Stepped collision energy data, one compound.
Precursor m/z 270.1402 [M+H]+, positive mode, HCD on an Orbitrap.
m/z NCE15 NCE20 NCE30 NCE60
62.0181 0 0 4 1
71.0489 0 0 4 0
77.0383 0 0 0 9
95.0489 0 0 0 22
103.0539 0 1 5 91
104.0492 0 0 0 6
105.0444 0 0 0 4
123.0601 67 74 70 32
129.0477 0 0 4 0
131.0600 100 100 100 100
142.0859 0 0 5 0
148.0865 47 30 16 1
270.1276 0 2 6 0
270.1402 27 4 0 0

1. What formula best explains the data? C16H16FN3
2. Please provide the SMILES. CC(NCc1ccc2cn[nH]c2c1)c1ccccc1F
